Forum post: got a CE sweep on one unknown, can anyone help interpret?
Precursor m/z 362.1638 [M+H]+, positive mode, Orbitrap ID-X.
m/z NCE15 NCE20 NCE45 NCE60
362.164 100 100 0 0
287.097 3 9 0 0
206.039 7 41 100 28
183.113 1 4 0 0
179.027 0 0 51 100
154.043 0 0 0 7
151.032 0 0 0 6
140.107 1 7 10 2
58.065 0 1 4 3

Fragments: 206.039 C9H8N3OS+
Formula: C17H23N5O2S
Smiles: CCc1csc(-n2cc(C(=O)N3CCC4OCCN(C)C4C3)cn2)n1
